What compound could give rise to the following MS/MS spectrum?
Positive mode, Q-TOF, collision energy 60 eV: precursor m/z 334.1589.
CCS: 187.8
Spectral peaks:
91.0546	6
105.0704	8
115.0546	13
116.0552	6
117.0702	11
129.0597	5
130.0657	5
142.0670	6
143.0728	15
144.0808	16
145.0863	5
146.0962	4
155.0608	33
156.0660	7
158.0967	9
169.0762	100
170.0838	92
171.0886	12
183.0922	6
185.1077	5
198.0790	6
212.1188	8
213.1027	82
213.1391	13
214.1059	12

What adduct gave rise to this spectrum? [M+H]+. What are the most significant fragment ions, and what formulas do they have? 213.1027 C13H13N2O+; 212.1188 C13H14N3+; 170.0838 C11H10N2+; 169.0762 C11H9N2+; 105.0704 C8H9+. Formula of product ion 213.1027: C13H13N2O+. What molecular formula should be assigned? C17H23N3O2S. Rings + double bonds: 8. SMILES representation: Cc1cc(C)cc(-n2nc(C(=O)NCC(C)S(C)=O)cc2C)c1.
